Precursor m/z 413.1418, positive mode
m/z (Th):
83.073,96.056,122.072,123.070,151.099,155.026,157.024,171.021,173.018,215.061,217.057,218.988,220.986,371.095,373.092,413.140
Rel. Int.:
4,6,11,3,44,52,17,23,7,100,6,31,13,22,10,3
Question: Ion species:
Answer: [M+H]+
Question: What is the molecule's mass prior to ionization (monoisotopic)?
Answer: 412.1336
Question: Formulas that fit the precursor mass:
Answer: C12H28F3N4O2PS2 (+0.4 ppm), C18H25ClN4O3S (+2.3 ppm), C24H20N4OS (-3.1 ppm), C15H27Cl2FN6S (-8.2 ppm); 194 CHNOPSFCl formulas within 10 ppm
Question: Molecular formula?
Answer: C18H25ClN4O3S
Question: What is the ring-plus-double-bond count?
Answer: 8
Question: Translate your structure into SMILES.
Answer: COc1cc(C)c(S(=O)(=O)N2CCCC(c3nncn3C(C)C)C2)cc1Cl
Question: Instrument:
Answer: Bruker timsTOF Pro 2
Question: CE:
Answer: 40 eV
Question: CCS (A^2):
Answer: 197.8
